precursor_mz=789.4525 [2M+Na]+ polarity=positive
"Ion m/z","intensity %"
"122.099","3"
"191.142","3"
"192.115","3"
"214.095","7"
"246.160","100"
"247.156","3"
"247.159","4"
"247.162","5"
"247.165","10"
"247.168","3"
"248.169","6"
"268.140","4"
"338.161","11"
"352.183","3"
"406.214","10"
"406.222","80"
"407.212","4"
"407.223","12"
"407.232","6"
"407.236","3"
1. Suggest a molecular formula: C21H29N5O2
2. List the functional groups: tertiary amine, pyrrolidine
3. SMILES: C1CCC(c2noc(CN3CC4CCCC4(c4nc(CC5CC5)no4)C3)n2)C1
4. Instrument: Bruker timsTOF Pro 2
5. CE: 60 eV
6. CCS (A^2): 272.7
